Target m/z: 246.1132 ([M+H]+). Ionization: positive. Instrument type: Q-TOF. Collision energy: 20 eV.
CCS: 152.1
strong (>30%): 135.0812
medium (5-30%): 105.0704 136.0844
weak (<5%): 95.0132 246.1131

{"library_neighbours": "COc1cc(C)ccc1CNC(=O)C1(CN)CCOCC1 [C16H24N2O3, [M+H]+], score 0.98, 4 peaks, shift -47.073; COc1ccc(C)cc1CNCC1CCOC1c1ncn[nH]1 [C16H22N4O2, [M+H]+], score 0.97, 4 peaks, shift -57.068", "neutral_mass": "245.1052", "candidate_formulas": "C9H18F3NOS (-0.8 ppm), C14H15NO3 (+3.0 ppm), C9H16ClN5O (+6.5 ppm), C8H16N5O2P (+7.2 ppm); 12 CHNOPSFCl formulas within 10 ppm", "formula": "C14H15NO3", "fragments": "135.0812 C9H11O+; 105.0704 C8H9+", "smiles": "COc1ccccc1CCNC(=O)c1ccco1"}
